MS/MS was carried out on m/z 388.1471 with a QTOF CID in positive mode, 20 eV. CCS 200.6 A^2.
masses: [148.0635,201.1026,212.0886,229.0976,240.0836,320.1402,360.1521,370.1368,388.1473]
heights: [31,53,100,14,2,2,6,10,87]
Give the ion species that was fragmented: [M+H]+
Theoretical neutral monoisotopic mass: 387.1394
Parent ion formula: C20H20F2N3O3+
What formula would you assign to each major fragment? 370.1368 C20H18F2N3O2+, 360.1521 C19H20F2N3O2+, 229.0976 C13H13N2O2+, 212.0886 C11H12F2NO+, 201.1026 C12H13N2O+, 148.0635 C8H8N2O+
Note: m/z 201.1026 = C12H13N2O+
Which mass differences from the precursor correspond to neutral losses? H2O (water) to 370.1368, CO (carbon monoxide) to 360.1521
Determine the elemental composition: C20H19F2N3O3
Rings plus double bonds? 12
Functional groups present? lactam, aniline nitrogen, benzene ring
SMILES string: O=C1Cc2cc(NC3CCCN(c4ccc(OC(F)F)cc4)C3=O)ccc2N1
